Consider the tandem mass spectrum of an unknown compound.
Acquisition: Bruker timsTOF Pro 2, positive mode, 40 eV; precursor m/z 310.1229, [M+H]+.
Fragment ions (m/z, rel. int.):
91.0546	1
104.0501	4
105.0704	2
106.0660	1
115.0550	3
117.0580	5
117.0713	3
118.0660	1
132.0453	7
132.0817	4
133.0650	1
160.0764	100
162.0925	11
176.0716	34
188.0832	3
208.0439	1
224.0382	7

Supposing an [M+H]+ ion, M works out to 310.1229 - 1.0073 = 309.1156 Da.
Elemental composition C14H19N3O3S (+2.9 ppm, RDBE 7), picked from 37 formulas within 10 ppm.
Subformula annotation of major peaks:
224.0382 C10H10NO3S+, loss of C4H10N2
162.0925 C10H12NO+, loss of C4H8N2O2S
160.0764 C10H10NO+, loss of C4H10N2O2S
132.0817 C9H10N+, loss of C5H10N2O3S
132.0453 C8H6NO+, loss of C6H14N2O2S
117.0580 C8H7N+, loss of C6H13N2O3S
104.0501 C7H6N+, loss of C7H14N2O3S
Assign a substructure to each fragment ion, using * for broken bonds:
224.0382 *S(=O)(=O)c1ccc(N2CCCC2=O)cc1
162.0925 *c1ccc(N2CCCC2=O)cc1
160.0764 *c1ccc(N2CCCC2=O)cc1
So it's NC1CCN(S(=O)(=O)c2ccc(N3CCCC3=O)cc2)C1, which fits C14H19N3O3S.
